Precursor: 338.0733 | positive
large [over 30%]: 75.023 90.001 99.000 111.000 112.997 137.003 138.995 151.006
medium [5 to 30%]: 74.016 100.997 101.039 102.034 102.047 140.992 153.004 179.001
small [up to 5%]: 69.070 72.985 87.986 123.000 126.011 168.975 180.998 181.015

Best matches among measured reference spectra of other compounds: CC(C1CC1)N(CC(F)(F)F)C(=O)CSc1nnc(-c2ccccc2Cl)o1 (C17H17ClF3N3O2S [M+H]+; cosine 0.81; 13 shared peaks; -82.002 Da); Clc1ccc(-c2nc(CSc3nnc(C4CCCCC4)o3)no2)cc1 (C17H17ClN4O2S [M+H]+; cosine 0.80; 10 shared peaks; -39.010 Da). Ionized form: [M+H]+. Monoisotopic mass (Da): 337.0652. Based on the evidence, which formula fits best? C15H16ClN3O2S. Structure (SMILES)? O=C(CSc1nnc(-c2ccccc2Cl)o1)NC1CCCC1. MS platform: Bruker timsTOF Pro 2. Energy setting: 60 eV. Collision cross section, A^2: 182.3.
